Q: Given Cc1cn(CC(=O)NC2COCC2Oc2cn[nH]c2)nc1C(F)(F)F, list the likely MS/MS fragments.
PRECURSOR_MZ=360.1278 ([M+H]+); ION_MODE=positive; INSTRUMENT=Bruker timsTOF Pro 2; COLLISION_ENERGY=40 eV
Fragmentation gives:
- dominant (> 30 %): 163.048 [C6H6F3N2+]
- intermediate (5–30 %): 69.034 [C4H5O+]; 80.050; 97.040 [C4H5N2O+]; 107.061 [C6H7N2+]; 108.045 [C6H6NO+]; 123.056 [C6H7N2O+]; 131.043; 135.056; 152.062; 153.066 [C7H9N2O2+]; 177.078; 188.064; 195.068; 197.084; 207.068; 252.090; 320.117 [C14H15FN5O3+]
- minor (≤ 5 %): 98.061 [C5H8NO+]; 148.051 [C7H6N3O+]
